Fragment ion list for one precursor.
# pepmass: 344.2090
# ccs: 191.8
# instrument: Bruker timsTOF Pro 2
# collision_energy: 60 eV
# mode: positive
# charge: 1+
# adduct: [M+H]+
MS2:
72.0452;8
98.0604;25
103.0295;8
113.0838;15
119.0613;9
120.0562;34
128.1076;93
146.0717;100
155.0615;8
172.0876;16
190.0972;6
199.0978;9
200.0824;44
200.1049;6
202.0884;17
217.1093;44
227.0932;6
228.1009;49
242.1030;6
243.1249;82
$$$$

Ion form [M+H]+; neutral M computed as 344.2090 - 1.0073 = 343.2017.
28 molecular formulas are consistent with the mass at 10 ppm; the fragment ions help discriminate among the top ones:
C18H25N5O2 +2.6 ppm, 100%
C13H25F4N5O +6.4 ppm, 60%
C13H23F2N9 -7.9 ppm, 61%
C16H24F3N5 +9.7 ppm, 89%
C16H24F3N5 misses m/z 72.0452; C18H25N5O2 gets it as C3H6NO+.
Top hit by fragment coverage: C18H25N5O2 [+2.6 ppm, RDBE 9]
My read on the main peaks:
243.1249 C13H15N4O+, loss of C5H11NO
217.1093 C11H13N4O+, loss of C7H13NO
200.0824 C11H10N3O+, loss of C7H16N2O
199.0978 C11H11N4+, loss of C7H15NO2
172.0876 C10H10N3+, loss of C8H16N2O2
146.0717 C8H8N3+, loss of C10H18N2O2
128.1076 C7H14NO+, loss of C11H12N4O
119.0613 C7H7N2+, loss of C11H19N3O2
98.0604 C5H8NO+, loss of C13H18N4O
Matched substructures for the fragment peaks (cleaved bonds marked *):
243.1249 *CCNc1ccc(-c2nc(CC)cc(=O)[nH]2)cn1
217.1093 *Nc1ccc(-c2nc(CC)cc(=O)[nH]2)cn1
200.0824 *c1ccc(-c2nc(CC)cc(=O)[nH]2)cn1
128.1076 *CCNC(=O)C(C)(C)C
Everything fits c1(-c2nc(CC)cc(=O)[nH]2)ccc(NCCNC(=O)C(C)(C)C)nc1, a C18H25N5O2 molecule.
